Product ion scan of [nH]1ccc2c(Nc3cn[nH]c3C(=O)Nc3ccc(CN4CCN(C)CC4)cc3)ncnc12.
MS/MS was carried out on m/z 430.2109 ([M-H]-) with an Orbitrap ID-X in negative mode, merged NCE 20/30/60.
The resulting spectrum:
91.0297; 4
116.0250; 13 C6H2N3-
118.0406; 8 C6H4N3-
122.0608; 5 C7H8NO-
143.0359; 8
145.0515; 24
169.0515; 5 C9H5N4-
172.0625; 6
182.0465; 3 C9H4N5-
199.0733; 30 C9H7N6-
204.1503; 7 C12H18N3-
225.0526; 87 C10H5N6O-
430.2095; 100 C22H24N9O-
